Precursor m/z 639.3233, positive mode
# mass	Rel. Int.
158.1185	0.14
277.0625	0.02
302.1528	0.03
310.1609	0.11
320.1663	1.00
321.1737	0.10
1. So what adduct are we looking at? [2M+H]+
2. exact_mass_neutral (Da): 319.1584
3. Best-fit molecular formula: C18H22FNO3
4. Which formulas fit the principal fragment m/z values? 158.1185 C8H16NO2+
5. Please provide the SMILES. O=C(O)CCC1CCCCN1C(=O)CC=Cc1ccc(F)cc1
6. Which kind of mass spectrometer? Bruker timsTOF Pro 2
7. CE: 40 eV
8. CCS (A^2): 239.2
